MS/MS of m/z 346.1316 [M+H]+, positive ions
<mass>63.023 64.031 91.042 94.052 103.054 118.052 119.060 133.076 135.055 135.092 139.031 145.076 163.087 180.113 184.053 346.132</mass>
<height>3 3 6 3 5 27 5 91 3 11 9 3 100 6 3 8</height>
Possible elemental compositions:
C18H20ClN3O2 (-0.2 ppm), C16H24FNO2S2 (+3.1 ppm), C12H20F4N3O2P (+4.0 ppm); 28 CHNOPSFCl formulas within 5 ppm
Molecular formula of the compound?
C18H20ClN3O2
Key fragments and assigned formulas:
163.087 C9H11N2O+, 139.031 C8H8Cl+, 135.092 C8H11N2+, 133.076 C8H9N2+, 118.052 C7H6N2+
Annotated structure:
O=C(CCc1cccc(Cl)c1)NC1(c2ncccn2)CCOCC1
Compound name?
3-(3-chlorophenyl)-N-[4-(pyrimidin-2-yl)oxan-4-yl]propanamide
MS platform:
Orbitrap ID-X, MSn scans merged into one pseudo-MS2
Collision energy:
NCE 20/30/40/60 merged
